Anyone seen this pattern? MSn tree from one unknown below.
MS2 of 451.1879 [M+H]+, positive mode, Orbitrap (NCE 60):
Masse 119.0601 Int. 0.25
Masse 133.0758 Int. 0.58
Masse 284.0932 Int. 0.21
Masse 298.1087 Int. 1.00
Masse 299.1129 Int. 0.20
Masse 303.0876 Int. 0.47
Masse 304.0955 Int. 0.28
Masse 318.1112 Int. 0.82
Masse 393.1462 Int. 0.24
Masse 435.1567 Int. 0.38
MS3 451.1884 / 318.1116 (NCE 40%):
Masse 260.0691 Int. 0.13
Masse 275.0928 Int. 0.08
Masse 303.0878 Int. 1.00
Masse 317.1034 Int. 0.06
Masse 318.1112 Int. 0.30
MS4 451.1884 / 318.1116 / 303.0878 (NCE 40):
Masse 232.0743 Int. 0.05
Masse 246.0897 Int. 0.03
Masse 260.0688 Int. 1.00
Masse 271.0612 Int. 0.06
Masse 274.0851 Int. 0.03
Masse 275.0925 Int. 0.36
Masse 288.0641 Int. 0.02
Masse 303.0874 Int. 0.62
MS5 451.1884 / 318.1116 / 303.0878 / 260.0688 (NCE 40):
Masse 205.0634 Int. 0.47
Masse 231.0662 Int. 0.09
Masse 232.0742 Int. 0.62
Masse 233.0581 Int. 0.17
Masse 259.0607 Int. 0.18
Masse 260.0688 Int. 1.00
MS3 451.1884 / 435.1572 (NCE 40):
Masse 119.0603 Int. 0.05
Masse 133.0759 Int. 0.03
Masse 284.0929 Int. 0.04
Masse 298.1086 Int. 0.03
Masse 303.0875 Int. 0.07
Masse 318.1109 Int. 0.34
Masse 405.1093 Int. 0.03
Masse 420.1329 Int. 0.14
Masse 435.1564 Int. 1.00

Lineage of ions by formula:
C26H23N6O2+, minus C8H9N2 gives C18H14N4O2+, minus CH3 gives C17H11N4O2+
C26H23N6O2+, minus CH4 gives C25H19N6O2+
{"formula": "C26H22N6O2", "smiles": "O(C)c1cc(OC)cc(-n2c(N)c(-c3nc4ccccc4n3C)c3nc4ccccc4nc32)c1"}
